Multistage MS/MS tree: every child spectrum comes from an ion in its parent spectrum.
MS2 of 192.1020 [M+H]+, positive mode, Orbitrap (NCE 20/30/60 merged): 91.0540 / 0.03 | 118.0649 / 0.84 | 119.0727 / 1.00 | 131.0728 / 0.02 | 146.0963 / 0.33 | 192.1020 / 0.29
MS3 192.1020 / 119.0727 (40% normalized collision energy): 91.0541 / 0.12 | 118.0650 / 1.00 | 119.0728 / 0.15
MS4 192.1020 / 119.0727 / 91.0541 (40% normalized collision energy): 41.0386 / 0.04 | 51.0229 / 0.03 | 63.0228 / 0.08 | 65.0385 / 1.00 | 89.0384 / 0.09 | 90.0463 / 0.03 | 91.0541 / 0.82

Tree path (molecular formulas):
C11H14NO2+, minus C3H5O2 gives C8H9N+, minus CH2N gives C7H7+
Determine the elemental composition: C11H13NO2. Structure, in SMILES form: CC(C(=O)O)N1CCc2ccccc21. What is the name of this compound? 2-(2,3-dihydro-1H-indol-1-yl)propanoic acid.
